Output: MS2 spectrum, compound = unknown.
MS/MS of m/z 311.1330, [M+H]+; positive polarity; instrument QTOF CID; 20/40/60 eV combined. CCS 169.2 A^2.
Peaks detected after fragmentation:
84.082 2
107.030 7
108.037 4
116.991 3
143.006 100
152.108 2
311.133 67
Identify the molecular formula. C16H20ClFN2O
Give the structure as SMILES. O=C1CC(C2CCCCN2Cc2cc(F)ccc2Cl)CN1
Name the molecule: 4-{1-[(2-chloro-5-fluorophenyl)methyl]piperidin-2-yl}pyrrolidin-2-one
